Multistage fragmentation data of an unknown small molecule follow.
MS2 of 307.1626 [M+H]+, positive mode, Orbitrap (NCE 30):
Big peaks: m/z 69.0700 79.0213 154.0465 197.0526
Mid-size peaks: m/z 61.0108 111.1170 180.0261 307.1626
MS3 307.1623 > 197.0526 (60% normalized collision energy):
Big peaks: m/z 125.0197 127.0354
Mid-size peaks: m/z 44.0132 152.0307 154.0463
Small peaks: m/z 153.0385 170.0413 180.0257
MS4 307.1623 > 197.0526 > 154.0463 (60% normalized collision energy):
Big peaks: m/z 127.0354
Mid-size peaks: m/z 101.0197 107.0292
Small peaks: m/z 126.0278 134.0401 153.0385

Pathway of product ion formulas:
C17H21F2N2O+ -(C8H14)-> C9H7F2N2O+ -(CHNO)-> C8H6F2N+
Formula	C17H20F2N2O
Smiles	CC1(C)CCC(NC(=O)c2cc3c(F)cc(F)cc3[nH]2)CC1
